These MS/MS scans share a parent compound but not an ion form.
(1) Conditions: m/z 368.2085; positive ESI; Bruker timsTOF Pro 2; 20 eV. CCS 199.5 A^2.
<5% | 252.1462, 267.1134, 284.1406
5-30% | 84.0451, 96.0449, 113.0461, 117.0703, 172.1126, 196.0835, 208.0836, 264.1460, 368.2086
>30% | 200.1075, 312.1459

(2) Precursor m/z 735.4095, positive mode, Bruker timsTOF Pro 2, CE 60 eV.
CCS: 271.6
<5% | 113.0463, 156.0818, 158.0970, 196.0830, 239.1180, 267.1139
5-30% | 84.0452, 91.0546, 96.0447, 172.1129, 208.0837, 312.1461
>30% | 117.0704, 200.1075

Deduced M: 367.2012 from 368.2085 as [M+H]+; 367.2011 from 735.4095 as [2M+H]+.
FORMULA	C20H25N5O2
FRAGMENTS	from the [2M+H]+ precursor, 312.1461 C16H18N5O2+, 208.0837 C8H10N5O2+, 200.1075 C13H14NO+, 172.1129 C12H14N+, 117.0704 C9H9+
SMILES	CC(C)(C)n1cc(C(=O)NC2CC(=O)N(C3CC3c3ccccc3)C2)nn1
